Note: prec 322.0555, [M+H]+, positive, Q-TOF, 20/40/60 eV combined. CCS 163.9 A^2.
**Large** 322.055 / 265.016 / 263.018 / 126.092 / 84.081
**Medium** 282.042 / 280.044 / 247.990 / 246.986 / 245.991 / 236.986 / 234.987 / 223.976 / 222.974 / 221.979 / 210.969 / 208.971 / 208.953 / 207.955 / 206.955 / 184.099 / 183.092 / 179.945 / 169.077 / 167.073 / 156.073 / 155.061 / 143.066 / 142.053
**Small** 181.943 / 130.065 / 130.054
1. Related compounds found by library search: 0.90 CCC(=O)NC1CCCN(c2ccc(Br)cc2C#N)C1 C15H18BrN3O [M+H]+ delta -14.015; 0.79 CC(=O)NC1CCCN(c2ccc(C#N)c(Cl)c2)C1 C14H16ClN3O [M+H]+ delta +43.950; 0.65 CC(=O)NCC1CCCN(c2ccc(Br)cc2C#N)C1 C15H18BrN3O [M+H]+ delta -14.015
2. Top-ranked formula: C14H16BrN3O
3. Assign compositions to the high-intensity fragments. 263.018 C12H12BrN2+; 183.092 C12H11N2+; 167.073 C12H9N+; 126.092 C7H12NO+; 84.081 C5H10N+
4. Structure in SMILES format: CC(=O)NC1CCCN(c2ccc(Br)cc2C#N)C1
